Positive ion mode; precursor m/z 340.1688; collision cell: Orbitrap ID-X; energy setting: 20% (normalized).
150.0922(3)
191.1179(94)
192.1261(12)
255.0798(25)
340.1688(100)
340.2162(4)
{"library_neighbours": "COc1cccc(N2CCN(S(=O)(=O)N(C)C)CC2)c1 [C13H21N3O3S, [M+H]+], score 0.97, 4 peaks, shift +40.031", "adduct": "[M+H]+", "candidate_formulas": "C16H25N3O3S (-0.4 ppm), C16H22F5NO (-1.9 ppm), C9H25N9OS2 (-2.4 ppm), C17H26NO4P (+4.7 ppm), C16H28ClF2NS (+4.8 ppm); 21 CHNOPSFCl formulas within 5 ppm", "formula": "C16H25N3O3S", "smiles": "COc1ccccc1N1CCN(S(=O)(=O)N2CCC(C)C2)CC1"}
